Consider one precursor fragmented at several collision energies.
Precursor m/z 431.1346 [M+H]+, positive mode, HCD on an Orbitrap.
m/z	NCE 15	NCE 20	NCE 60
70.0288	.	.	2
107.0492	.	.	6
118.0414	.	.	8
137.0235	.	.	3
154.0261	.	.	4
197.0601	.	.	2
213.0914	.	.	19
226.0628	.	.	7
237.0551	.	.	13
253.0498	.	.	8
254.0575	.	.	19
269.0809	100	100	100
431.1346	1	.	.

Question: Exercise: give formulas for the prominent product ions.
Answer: 269.0809 C16H13O4+, 254.0575 C15H10O4+, 237.0551 C15H9O3+
Question: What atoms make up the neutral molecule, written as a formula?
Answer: C22H22O9
Question: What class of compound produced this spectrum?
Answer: Phenylpropanoids and polyketides > Isoflavonoids > Isoflavonoid O-glycosides
Question: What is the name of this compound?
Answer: Ononin
Question: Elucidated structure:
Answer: COc1ccc(-c2coc3cc(OC4OC(CO)C(O)C(O)C4O)ccc3c2=O)cc1
Question: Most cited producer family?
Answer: Fabaceae
